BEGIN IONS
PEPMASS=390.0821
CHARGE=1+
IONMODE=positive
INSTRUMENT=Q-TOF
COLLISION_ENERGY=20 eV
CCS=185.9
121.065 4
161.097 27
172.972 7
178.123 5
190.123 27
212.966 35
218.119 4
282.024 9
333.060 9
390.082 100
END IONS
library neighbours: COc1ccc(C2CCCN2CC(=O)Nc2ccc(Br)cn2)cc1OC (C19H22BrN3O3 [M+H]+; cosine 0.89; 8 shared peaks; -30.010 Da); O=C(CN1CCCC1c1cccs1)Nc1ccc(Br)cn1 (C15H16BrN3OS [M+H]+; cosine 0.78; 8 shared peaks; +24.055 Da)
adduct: [M+H]+
formula: C18H20BrN3O2
smiles: COc1ccc(C2CCCN2CC(=O)Nc2ccc(Br)cn2)cc1
